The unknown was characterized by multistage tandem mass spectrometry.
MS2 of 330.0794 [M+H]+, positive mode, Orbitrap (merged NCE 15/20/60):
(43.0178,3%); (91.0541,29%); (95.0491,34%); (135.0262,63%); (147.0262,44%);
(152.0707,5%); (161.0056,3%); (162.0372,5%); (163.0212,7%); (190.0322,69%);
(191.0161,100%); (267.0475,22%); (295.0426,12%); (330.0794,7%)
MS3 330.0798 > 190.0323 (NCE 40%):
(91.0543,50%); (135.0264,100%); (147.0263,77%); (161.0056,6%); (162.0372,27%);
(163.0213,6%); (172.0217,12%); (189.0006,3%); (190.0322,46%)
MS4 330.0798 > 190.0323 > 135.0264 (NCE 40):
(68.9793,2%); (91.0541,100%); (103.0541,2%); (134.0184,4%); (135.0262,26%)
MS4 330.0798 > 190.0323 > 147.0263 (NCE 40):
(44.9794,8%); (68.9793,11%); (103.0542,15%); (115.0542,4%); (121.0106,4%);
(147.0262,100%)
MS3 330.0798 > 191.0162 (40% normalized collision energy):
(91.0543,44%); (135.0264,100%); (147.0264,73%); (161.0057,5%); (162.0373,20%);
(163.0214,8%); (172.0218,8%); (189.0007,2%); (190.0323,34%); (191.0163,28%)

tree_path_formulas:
C17H16NO4S+ -(C7H8O3)-> C10H8NOS+ -(C2HNO)-> C8H7S+
C17H16NO4S+ -(C7H8O3)-> C10H8NOS+ -(CHNO)-> C9H7S+
C17H16NO4S+ -(C7H9NO2)-> C10H7O2S+
Molecular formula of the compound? C17H15NO4S
Inferred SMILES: Cc1ccc(CC(=O)NCc2c(C(=O)O)sc3ccccc23)o1
